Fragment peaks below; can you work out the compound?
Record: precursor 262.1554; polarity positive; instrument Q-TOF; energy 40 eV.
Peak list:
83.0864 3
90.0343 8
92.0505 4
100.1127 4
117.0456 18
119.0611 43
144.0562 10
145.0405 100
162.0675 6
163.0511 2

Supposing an [M+H]+ ion, M works out to 262.1554 - 1.0073 = 261.1481 Da.
Accurate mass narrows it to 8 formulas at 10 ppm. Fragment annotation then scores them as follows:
C7H19N9S -1.1 ppm, 6%
C14H19N3O2 +1.5 ppm, 95%
C11H20FN3O3 -2.9 ppm, 4%
C9H20ClN7 +4.8 ppm, 7%
C7H16FN9O +7.4 ppm, 61%
On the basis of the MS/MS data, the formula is C14H19N3O2 (+1.5 ppm; 7 rings and double bonds).
Product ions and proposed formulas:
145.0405 C8H5N2O+, loss of C6H15NO
144.0562 C8H6N3+, loss of C6H14O2
119.0611 C7H7N2+, loss of C7H13NO2
117.0456 C7H5N2+, loss of C7H15NO2
90.0343 C6H4N+, loss of C8H16N2O2
Final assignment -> N-(1-hydroxy-4-methylpentan-2-yl)-1H-1,3-benzodiazole-2-carboxamide, C14H19N3O2, CC(C)CC(CO)NC(=O)c1nc2ccccc2[nH]1
